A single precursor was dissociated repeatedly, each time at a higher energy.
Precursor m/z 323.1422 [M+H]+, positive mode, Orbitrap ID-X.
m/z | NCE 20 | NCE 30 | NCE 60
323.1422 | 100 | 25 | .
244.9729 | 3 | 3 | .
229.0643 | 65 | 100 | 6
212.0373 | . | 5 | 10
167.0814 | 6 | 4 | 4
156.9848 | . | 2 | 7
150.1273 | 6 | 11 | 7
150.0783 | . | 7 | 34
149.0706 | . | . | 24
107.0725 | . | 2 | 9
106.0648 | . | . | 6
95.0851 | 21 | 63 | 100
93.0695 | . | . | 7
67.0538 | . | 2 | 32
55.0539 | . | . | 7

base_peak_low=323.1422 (C16H23N2O3S+); base_peak_high=95.0851 (C7H11+)
Annotate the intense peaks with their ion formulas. 229.0643 C9H13N2O3S+, 150.0783 C8H10N2O+, 149.0706 C8H9N2O+, 95.0851 C7H11+, 67.0538 C5H7+
Neutral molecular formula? C16H22N2O3S
Structure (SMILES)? CN(c1ccc(C(=O)NC2CC3CCC2C3)cc1)S(C)(=O)=O
Compound: N-bicyclo[2.2.1]hept-2-yl-4-[methyl(methylsulfonyl)amino]benzamide
